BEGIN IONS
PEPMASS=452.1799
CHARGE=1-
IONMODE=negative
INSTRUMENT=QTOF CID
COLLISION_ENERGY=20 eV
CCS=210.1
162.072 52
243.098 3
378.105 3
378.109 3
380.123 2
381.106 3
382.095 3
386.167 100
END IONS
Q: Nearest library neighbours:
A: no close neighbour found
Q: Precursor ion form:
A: [M+HCOO]-
Q: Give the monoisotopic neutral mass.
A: 407.1809
Q: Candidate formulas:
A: C15H26FN5O7 (+0.2 ppm), C24H23F2N3O (+1.9 ppm), C13H31FN3O8P (-3.9 ppm), C13H32Cl2FN7S (+3.9 ppm), C15H27ClFN7O3 (-7.6 ppm); 106 CHNOPSFCl formulas within 10 ppm
Q: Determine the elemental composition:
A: C24H23F2N3O
Q: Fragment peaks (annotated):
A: 386.167 C24H21FN3O-, 162.072 C10H9FN-
Q: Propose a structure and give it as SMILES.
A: O=C(NCC1(c2c(F)cccc2F)CC1)C1CCn2c(cnc2-c2ccccc2)C1
Q: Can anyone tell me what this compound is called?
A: N-{[1-(2,6-difluorophenyl)cyclopropyl]methyl}-3-phenyl-5H,6H,7H,8H-imidazo[1,5-a]pyridine-7-carboxamide
